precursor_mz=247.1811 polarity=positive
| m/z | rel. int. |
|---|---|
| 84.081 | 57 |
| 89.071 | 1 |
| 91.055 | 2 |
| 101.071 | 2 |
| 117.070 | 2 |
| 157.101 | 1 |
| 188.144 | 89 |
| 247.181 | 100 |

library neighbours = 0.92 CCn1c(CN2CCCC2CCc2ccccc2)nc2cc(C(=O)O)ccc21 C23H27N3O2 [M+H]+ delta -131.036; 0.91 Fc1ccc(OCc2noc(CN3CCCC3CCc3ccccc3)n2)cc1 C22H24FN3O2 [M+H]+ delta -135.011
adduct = [M+H]+
candidate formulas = C15H22N2O (+2.5 ppm), C13H27O2P (-4.2 ppm), C14H27ClO (-5.0 ppm), C8H19FN8 (+8.7 ppm); 5 CHNOPSFCl formulas within 10 ppm
formula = C15H22N2O
precursor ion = C15H23N2O+
smiles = CNC(=O)CN1CCCC1CCc1ccccc1
instrument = Bruker timsTOF Pro 2
collision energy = 20 eV
ccs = 156.7
